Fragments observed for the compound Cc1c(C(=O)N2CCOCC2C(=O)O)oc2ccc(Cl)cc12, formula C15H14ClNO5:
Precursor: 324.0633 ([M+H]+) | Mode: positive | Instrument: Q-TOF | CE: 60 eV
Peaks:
tall, > 30 %: [102.0466 [C8H6+], 137.0156 [C8H6Cl+], 101.0391 [C8H5+], 193.0052 [C10H6ClO2+]]
medium, 5–30 %: [165.0107 [C9H6ClO+], 149.0161 [C9H6Cl+], 75.0236, 114.0465 [C9H6+]]
short, ≤ 5 %: [129.0443, 74.0157]
